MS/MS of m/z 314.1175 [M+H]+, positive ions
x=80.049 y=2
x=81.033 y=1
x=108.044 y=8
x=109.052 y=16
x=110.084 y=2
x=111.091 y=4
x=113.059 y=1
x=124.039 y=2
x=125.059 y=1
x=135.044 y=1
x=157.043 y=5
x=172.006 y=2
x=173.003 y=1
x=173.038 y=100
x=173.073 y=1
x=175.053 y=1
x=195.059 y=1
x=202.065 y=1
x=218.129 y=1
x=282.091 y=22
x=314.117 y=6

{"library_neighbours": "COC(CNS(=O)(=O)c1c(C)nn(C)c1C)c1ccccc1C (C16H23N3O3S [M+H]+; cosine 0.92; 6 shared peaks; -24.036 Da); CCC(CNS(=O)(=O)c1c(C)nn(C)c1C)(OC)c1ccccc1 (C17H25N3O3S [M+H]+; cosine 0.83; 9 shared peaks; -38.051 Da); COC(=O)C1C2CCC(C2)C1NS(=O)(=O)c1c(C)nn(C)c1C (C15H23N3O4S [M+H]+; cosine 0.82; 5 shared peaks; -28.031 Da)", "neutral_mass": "313.1096", "candidate_formulas": "C13H19N3O4S (+1.9 ppm), C11H21FNO6P (+3.7 ppm), C8H20ClN7O2S (+4.6 ppm); 25 CHNOPSFCl formulas within 5 ppm", "formula": "C13H19N3O4S", "fragments": "282.091 C12H16N3O3S+; 173.038 C6H9N2O2S+; 157.043 C6H9N2OS+; 109.052 C6H7NO+; 108.044 C6H6NO+", "smiles": "COC(CNS(=O)(=O)c1c(C)nn(C)c1C)c1ccco1", "instrument": "Orbitrap ID-X", "collision_energy": "NCE 20%"}
